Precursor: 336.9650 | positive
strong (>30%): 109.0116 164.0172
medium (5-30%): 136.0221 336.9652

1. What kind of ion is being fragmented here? [M+H]+
2. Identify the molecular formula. C13H9BrN2O2S
3. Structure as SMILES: O=c1ccc(Br)cn1Cc1coc(-c2cccs2)n1
4. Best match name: 5-bromo-1-{[2-(thiophen-2-yl)-1,3-oxazol-4-yl]methyl}-1,2-dihydropyridin-2-one
5. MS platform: Bruker timsTOF Pro 2
6. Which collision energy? stepped 20/40/60 eV
7. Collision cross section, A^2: 161.9
